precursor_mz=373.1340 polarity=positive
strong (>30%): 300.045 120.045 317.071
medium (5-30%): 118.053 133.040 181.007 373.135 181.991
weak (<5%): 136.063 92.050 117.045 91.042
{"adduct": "[M+H]+", "formula": "C18H20N4O3S", "neutral_losses": "C4H8 (butene) to 317.071", "smiles": "c1ccnc2[nH]cc(S(=O)(=O)Nc3ccc(C(=O)NC(C)(C)C)cc3)c12", "instrument": "Bruker timsTOF Pro 2", "collision_energy": "stepped 20/40/60 eV", "ccs": "196.7"}
